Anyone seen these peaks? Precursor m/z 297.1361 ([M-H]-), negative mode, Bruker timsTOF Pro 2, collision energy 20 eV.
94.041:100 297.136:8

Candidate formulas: C8H20ClFN8O (+0.4 ppm), C16H18N4O2 (+1.3 ppm), C11H24FN2O4P (-8.0 ppm), C9H23N4O5P (+9.3 ppm); 28 CHNOPSFCl formulas within 10 ppm
Neutral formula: C16H18N4O2
Assign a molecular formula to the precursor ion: C16H17N4O2-
What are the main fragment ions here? 94.041 C4H4N3-
Hydrogen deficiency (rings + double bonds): 10
Predicted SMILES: COc1cccc(C2(NC(=O)Nc3ccnnc3)CCC2)c1
